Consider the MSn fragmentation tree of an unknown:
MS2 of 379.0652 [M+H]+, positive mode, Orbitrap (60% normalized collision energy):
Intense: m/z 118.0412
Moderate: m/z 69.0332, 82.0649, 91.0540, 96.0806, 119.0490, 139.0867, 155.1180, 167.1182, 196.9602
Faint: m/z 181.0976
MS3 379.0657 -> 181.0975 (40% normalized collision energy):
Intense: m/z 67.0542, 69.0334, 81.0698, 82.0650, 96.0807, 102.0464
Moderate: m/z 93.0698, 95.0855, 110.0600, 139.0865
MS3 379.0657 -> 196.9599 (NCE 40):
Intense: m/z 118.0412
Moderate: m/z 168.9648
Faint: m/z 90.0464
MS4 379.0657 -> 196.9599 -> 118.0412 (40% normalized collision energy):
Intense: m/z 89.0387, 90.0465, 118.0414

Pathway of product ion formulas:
C17H20BrN2O3+ -(C8H7BrO)-> C9H13N2O2+
C17H20BrN2O3+ -(C9H14N2O2)-> C8H6BrO+ -(Br)-> C8H6O+
1. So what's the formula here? C17H19BrN2O3
2. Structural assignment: O=C1CC2(CCN(C(=O)C3COc4ccc(Br)cc43)CC2)CN1
